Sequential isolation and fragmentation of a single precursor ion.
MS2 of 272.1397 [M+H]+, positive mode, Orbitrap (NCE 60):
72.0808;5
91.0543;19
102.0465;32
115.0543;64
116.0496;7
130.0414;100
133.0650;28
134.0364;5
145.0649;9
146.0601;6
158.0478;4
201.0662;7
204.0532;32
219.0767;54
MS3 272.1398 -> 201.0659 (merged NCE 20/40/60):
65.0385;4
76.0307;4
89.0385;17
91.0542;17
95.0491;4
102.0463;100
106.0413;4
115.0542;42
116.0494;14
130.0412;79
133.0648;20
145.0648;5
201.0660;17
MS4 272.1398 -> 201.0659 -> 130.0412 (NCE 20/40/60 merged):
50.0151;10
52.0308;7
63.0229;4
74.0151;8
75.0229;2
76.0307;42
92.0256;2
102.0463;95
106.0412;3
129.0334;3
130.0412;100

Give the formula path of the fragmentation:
C15H18N3O2+ -(C4H9N)-> C11H9N2O2+
1. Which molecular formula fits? C15H17N3O2
2. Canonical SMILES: COc1ccccc1-c1cc(C(=O)N2CC(C)C2)[nH]n1
